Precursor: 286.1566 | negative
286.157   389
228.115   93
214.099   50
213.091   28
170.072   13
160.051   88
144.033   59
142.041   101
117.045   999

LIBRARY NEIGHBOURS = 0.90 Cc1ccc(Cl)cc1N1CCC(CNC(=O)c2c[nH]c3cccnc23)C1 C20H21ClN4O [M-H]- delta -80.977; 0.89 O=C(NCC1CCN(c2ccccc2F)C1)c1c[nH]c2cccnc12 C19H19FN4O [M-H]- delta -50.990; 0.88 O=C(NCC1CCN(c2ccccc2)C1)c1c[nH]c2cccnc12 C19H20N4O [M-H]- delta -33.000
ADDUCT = [M-H]-
FORMULA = C16H21N3O2
FRAGMENTS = 228.115 C13H14N3O-; 160.051 C8H6N3O-; 144.033 C8H4N2O-; 142.041 C8H4N3-; 117.045 C7H5N2-
GROUPS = amide, pyridine
SMILES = CC1(C)CC(NC(=O)c2c[nH]c3cccnc23)C(C)(C)O1
NAME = N-(2,2,5,5-tetramethyloxolan-3-yl)-1H-pyrrolo[3,2-b]pyridine-3-carboxamide
INSTRUMENT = Bruker timsTOF Pro 2
COLLISION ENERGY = 40 eV
CCS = 172.8
